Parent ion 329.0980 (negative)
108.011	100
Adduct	[M-H]-
Neutral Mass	330.1050
Formula	C14H19FN2O4S
Fragments	108.011 C2H6NO2S-
Groups	carboxylic acid, tertiary amine, sulfonamide, benzene ring, pyrrolidine, aryl fluoride
Smiles	C1(S(=O)(=O)NCC)CCN(C(C(=O)O)c2ccccc2F)C1
Instrument	Bruker timsTOF Pro 2
Collision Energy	40 eV
Ccs	257.9
